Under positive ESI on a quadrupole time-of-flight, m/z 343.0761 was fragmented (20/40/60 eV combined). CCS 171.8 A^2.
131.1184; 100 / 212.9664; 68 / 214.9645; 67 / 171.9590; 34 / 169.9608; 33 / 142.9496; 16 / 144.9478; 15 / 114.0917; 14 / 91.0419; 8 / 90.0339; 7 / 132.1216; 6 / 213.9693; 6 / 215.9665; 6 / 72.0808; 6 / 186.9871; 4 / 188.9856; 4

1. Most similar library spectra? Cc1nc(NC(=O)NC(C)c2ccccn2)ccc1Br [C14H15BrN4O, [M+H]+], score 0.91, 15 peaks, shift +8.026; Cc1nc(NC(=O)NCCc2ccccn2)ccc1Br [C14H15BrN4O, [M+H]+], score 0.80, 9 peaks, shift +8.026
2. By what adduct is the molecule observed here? [M+H]+
3. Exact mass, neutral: 342.0691
4. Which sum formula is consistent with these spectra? C13H19BrN4O2
5. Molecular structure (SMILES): CNC(=O)C(C)(C)CNC(=O)Nc1ccc(Br)c(C)n1
